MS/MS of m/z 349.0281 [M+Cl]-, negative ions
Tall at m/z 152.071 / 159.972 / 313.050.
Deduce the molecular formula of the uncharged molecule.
C14H16Cl2N2O2
What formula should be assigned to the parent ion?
C14H16Cl3N2O2-
What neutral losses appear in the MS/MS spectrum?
ClH (hydrogen chloride) to 313.050
Library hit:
Lu AF21934
Proposed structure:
NC(=O)C1CCCCC1C(=O)Nc1ccc(Cl)c(Cl)c1
Which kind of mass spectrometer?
Orbitrap ID-X
CE:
20% (normalized)
